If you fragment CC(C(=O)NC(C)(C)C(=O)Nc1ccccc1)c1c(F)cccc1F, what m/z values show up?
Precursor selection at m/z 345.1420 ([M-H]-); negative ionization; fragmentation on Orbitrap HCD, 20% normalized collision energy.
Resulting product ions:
30-100%: 92.050 [C6H6N-],164.051 [C9H7FNO-],325.135 [C19H18FN2O2-]. 5-30%: 163.043,177.103 [C10H13N2O-]. 0-5%: 160.076 [C10H10NO-],162.036 [C9H5FNO-],305.129 [C19H17N2O2-].
